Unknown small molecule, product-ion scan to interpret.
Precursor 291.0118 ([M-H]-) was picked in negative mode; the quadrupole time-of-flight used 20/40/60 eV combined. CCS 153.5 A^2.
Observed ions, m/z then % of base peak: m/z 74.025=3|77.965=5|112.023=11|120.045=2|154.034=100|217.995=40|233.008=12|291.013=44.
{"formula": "C9H12N2O5S2", "groups": "carboxylic acid; amide; sulfonamide; thiophene", "smiles": "C(NS(=O)(=O)c1ccc(CNC(C)=O)s1)C(=O)O"}
